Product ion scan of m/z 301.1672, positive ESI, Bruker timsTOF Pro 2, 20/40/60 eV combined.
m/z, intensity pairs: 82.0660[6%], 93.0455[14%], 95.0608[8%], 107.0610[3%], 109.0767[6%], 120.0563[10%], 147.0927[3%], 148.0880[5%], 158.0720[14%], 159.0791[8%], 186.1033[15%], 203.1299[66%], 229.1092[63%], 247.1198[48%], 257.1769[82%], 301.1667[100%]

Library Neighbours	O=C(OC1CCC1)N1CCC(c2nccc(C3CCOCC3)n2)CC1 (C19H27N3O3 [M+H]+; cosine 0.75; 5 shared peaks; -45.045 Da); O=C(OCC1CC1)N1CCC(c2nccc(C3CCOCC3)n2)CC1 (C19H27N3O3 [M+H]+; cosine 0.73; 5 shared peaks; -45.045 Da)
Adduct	[M+H]+
Formula	C16H20N4O2
Fragments	257.1769 C15H21N4+; 247.1198 C12H15N4O2+; 229.1092 C12H13N4O+; 203.1299 C11H15N4+; 186.1033 C11H12N3+; 158.0720 C9H8N3+; 120.0563 C6H6N3+; 82.0660 C5H8N+
Neutral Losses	CO2 (carbon dioxide) to 257.1769
Smiles	O=C(OC1CCC1)N1CCC(c2nnc3ccccn23)CC1
Name	cyclobutyl 4-{[1,2,4]triazolo[4,3-a]pyridin-3-yl}piperidine-1-carboxylate
